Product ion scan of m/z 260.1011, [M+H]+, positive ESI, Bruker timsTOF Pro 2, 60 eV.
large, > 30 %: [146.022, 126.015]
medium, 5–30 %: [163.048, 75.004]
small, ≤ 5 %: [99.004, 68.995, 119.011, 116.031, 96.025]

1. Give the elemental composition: C11H12F3N3O
2. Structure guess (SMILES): O=C(NCC1CC1)Nc1cc(C(F)(F)F)ccn1
